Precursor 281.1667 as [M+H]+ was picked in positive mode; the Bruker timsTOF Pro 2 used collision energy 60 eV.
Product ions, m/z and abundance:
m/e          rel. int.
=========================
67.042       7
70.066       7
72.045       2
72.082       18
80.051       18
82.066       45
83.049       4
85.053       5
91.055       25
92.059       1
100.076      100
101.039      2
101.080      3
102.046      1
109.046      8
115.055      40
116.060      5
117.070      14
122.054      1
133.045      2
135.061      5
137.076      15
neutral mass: 280.1587
precursor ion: C15H22FN2O2+
fragments: 137.076 C9H10F+; 117.070 C9H9+; 100.076 C5H10NO+; 82.066 C5H8N+; 72.082 C4H10N+
formula: C15H21FN2O2
smiles: C(Cc1ccc(F)cc1C)NC(=O)C1NCCOC1C
